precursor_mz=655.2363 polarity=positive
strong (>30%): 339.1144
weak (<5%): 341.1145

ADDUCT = [2M+Na]+
NEUTRAL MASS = 316.1245
FORMULA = C17H20N2O2S
INSTRUMENT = Bruker timsTOF Pro 2
COLLISION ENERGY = 40 eV
CCS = 255.8
